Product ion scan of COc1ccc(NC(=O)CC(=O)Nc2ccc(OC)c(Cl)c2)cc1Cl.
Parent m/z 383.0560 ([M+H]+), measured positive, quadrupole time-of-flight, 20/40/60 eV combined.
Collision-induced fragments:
5-30% | 106.0299 [C6H4NO+]; 123.0692; 155.0263; 158.0374 [C7H9ClNO+]; 164.9975; 180.0232 [C9H7ClNO+]; 182.0377 [C9H9ClNO+]; 184.0172; 383.0585 [C17H17Cl2N2O4+]
>30% | 156.0220 [C7H7ClNO+]; 226.0269 [C10H9ClNO3+]; 365.0471 [C17H15Cl2N2O3+]
